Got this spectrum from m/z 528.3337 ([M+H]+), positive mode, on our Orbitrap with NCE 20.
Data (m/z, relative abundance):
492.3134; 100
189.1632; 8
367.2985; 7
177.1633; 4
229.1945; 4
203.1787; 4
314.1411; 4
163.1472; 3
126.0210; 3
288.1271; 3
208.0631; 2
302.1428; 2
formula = C28H49NO6S
precursor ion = C28H50NO6S+
fragments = 492.3134 C28H46NO4S+; 367.2985 C26H39O+; 189.1632 C14H21+
smiles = CCC1C(O)C2C3CCC(C(C)CCC(=O)NCCS(=O)(=O)O)C3(C)CCC2C2(C)CCC(O)CC12
name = Tauro-Obeticholic acid
